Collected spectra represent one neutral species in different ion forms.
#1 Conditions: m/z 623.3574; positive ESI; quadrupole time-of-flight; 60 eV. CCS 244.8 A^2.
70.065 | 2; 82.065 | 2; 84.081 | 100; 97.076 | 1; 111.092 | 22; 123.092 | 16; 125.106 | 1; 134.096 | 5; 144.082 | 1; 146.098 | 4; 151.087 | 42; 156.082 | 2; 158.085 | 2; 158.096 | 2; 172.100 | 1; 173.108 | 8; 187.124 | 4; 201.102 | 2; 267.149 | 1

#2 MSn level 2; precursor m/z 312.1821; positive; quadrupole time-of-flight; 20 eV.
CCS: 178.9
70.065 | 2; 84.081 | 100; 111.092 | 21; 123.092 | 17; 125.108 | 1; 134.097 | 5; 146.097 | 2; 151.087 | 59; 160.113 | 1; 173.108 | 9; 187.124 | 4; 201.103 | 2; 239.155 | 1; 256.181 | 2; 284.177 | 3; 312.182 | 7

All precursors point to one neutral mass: 311.1751 from 623.3574 as [2M+H]+; 311.1748 from 312.1821 as [M+H]+.
Question: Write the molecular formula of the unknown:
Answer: C17H21N5O
Question: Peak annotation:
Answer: from the [M+H]+ precursor, 134.097 C9H12N+; 84.081 C5H10N+
Question: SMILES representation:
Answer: Cc1ccc2c(c1)CCN2C(=O)c1cn(CC2CCCN2)nn1
